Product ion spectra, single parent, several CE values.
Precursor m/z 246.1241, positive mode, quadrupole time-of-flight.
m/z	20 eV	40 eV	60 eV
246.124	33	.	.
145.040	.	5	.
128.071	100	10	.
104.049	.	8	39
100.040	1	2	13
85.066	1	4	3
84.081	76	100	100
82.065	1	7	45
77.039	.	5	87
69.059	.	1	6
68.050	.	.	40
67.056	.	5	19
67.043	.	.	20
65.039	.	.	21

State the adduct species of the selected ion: [M+H]+
Which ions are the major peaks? 84.081 C5H10N+, 82.065 C5H8N+, 77.039 C6H5+, 68.050 C4H6N+, 67.056 C5H7+, 67.043 C4H5N+, 65.039 C5H5+
What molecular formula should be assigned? C13H15N3O2
Propose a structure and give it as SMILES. OC1CCN(c2nc(-c3ccccc3)no2)CC1
